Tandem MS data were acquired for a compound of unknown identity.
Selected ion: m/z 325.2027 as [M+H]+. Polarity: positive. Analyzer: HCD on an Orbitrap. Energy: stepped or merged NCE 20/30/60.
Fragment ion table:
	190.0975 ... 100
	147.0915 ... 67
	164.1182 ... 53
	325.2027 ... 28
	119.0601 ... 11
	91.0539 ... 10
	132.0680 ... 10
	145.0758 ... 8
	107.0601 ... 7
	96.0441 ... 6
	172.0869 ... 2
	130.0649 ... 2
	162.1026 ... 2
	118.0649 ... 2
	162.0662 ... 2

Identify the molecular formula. C19H24N4O. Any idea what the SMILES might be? O=C(NCCCc1ccccc1)NC1CCN(c2ccccn2)C1.
